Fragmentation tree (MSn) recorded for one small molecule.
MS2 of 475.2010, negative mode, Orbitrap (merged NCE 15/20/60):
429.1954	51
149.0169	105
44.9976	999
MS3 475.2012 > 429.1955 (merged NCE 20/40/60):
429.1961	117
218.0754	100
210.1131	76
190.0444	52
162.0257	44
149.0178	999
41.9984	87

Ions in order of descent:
C23H31N4O5S- -(CH2O2)-> C22H29N4O3S-
- Precursor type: [M+HCOO]-
- Anyone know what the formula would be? C22H30N4O3S
- Structure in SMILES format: CCOC(=O)C1CCC(CNC(=O)N2CCCn3nc(-c4cccs4)cc3C2)CC1
